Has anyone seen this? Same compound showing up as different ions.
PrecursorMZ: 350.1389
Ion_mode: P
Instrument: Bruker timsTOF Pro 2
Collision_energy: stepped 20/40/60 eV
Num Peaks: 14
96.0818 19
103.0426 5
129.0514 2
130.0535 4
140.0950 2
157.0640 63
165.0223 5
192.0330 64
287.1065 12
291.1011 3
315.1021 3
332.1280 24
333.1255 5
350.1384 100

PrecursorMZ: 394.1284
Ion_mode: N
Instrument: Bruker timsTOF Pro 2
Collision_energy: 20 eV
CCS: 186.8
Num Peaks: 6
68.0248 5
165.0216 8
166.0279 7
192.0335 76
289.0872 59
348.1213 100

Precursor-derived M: 349.1316 from 350.1389 as [M+H]+; 349.1302 from 394.1284 as [M+HCOO]-.
Best-fit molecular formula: C16H20ClN5O2. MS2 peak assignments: from the [M+H]+ precursor, 332.1280 C16H19ClN5O+; 287.1065 C15H16ClN4+; 192.0330 C9H7ClN3+; 103.0426 C7H5N+; 96.0818 C6H10N+. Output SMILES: NC(=O)CC1(O)CCCN(Cc2ccc(Cl)cc2-n2cncn2)C1.
